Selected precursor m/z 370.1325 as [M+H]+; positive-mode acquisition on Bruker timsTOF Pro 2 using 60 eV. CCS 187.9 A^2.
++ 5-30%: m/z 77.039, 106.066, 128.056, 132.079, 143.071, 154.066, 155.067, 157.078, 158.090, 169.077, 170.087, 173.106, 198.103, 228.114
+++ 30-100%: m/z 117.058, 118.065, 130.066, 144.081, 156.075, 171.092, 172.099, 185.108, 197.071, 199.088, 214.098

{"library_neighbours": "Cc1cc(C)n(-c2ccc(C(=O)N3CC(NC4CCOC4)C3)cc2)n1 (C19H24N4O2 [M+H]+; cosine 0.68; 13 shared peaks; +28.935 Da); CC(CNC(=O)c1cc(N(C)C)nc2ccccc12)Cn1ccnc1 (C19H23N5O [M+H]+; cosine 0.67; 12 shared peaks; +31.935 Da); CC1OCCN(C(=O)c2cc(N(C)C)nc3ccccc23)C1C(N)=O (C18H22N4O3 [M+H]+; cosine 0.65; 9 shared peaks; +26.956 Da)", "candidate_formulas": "C17H23NO6S (+1.7 ppm), C20H20ClN3O2 (+2.2 ppm), C14H25Cl2N3O4 (+8.2 ppm); 90 CHNOPSFCl formulas within 10 ppm", "formula": "C20H20ClN3O2", "rdbe": "12", "smiles": "Cc1nn(-c2ccccc2)c(C)c1C(=O)NCCOc1ccc(Cl)cc1"}
